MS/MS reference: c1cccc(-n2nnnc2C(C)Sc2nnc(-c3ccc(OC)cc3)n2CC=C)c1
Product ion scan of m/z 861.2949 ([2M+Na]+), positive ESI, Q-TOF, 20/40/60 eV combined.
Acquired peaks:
big peaks, > 30 %: 442.1423 [C21H21N7NaOS+] | mid-size peaks, 5–30 %: 145.0769; 270.0659 | small peaks, ≤ 5 %: 269.0583; 323.0939
